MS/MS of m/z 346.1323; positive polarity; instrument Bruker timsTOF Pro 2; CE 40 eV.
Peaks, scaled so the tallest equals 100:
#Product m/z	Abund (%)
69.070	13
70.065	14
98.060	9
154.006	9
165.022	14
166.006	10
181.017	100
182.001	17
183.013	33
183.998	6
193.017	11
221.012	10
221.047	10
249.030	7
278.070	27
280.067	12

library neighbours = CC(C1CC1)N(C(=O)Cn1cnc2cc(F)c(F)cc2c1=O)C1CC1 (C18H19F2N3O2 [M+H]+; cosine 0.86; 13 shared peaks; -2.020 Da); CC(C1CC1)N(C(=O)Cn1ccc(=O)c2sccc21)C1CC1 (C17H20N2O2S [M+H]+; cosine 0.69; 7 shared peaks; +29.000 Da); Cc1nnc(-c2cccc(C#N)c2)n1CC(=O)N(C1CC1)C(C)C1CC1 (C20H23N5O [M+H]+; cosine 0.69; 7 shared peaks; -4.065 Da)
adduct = [M+H]+
formula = C18H20ClN3O2
fragments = 278.070 C13H13ClN3O2+, 181.017 C8H6ClN2O+, 165.022 C8H6ClN2+, 70.065 C4H8N+, 69.070 C5H9+
smiles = CC(C1CC1)N(C(=O)Cn1cnc2ccc(Cl)cc2c1=O)C1CC1
